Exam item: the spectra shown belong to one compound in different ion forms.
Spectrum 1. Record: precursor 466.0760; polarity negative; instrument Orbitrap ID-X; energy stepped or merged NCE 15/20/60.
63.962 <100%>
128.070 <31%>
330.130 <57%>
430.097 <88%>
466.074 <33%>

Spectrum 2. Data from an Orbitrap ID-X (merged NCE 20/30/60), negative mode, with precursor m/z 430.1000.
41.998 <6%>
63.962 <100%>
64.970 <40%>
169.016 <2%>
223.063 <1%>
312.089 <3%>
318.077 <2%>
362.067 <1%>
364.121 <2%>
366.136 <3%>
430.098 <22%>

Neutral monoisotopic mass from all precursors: 431.1066 from 466.0760 as [M+Cl]-, 431.1073 from 430.1000 as [M-H]-.
formula: C21H22ClN3O3S
fragments: from the [M-H]- precursor, 366.136 C21H21ClN3O-, 41.998 CNO-
class: Benzene and substituted derivatives / Sulfanilides
smiles: O=C(NCCc1c[nH]c2ccccc12)c1ccc(Cl)c(N2CCCCS2(=O)=O)c1
